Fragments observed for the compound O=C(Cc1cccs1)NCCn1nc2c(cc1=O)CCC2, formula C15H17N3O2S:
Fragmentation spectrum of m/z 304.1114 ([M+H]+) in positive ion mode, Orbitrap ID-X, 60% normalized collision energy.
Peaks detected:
> 30 %	97.0105 [C5H5S+], 163.0865 [C9H11N2O+], 168.0478 [C8H10NOS+]
5–30 %	44.0495 [C2H6N+], 137.0708 [C7H9N2O+]
≤ 5 %	70.0649 [C4H8N+], 125.0055 [C6H5OS+]
